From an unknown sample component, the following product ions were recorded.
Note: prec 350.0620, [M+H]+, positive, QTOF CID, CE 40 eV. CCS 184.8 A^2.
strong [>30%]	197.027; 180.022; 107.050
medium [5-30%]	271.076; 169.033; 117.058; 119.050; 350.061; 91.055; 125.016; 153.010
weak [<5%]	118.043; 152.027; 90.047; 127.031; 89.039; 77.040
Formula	C17H16ClNO3S
Smiles	O=S(C)(=O)c1ccc(C)c(C(=O)N2Cc3cccc(Cl)c3C2)c1
